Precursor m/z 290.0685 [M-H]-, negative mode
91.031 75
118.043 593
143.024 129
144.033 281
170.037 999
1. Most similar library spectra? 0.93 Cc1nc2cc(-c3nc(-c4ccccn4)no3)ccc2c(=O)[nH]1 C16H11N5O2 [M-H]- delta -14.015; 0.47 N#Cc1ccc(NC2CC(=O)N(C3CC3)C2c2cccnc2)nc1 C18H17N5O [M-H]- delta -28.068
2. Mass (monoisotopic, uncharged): 291.0756
3. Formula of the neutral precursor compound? C15H9N5O2
4. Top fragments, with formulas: 143.024 C8H3N2O-; 118.043 C6H4N3-
5. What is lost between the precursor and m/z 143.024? C7H5N3O
6. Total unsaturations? 14
7. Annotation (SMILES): O=c1[nH]cnc2cc(-c3nc(-c4ccccn4)no3)ccc12
8. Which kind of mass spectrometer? Bruker timsTOF Pro 2
9. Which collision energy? 60 eV
10. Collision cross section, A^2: 169.5
